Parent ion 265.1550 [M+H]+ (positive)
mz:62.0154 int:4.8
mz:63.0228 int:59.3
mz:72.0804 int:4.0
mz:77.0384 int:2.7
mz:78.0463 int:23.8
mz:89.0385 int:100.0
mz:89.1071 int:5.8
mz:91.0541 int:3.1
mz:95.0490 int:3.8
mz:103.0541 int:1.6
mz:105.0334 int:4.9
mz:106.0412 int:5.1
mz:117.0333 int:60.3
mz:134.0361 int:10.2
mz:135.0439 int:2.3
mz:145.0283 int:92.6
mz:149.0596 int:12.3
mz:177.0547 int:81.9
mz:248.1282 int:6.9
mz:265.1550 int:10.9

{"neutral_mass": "264.1474", "formula": "C14H20N2O3", "fragments": "177.0547 C10H9O3+; 145.0283 C9H5O2+; 89.0385 C7H5+", "np_class": "Alkaloids > Ornithine alkaloids", "smiles": "COc1cc(C=CC(=O)NCCCCN)ccc1O", "name": "Feruloylputrescine", "reported_from": "Solanum tuberosum, Nicotiana tabacum", "instrument": "Orbitrap ID-X, MSn scans merged into one pseudo-MS2", "collision_energy": "stepped or merged NCE 20/30/40/60"}
